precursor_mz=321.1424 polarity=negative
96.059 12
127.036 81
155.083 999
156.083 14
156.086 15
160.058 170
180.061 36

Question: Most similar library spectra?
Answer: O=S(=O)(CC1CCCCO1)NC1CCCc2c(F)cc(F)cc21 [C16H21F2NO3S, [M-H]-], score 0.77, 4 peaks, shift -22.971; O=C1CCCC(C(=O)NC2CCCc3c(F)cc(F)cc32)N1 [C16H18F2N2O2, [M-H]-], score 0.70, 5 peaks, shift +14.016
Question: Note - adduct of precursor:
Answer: [M-H]-
Question: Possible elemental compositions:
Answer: C17H20F2N2O2 (+1.2 ppm), C15H19F5N2 (+8.8 ppm), C16H28Cl2O2 (+9.4 ppm), C16H22N2O5 (-9.9 ppm); 38 CHNOPSFCl formulas within 10 ppm
Question: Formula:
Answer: C17H20F2N2O2
Question: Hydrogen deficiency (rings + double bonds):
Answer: 8
Question: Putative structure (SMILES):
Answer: CN1C(=O)CCCC1C(=O)NC1CCCc2c(F)cc(F)cc21
Question: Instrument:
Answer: Bruker timsTOF Pro 2
Question: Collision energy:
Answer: 40 eV
Question: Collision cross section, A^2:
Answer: 174.1
